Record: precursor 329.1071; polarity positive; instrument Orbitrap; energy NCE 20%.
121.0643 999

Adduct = [M+H]+
Formula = C16H16N4O2S
Diagnostic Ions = 121.0643 = methoxybenzyl
Smiles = COc1ccc(Cn2cc(CNC(=O)c3cccs3)nn2)cc1
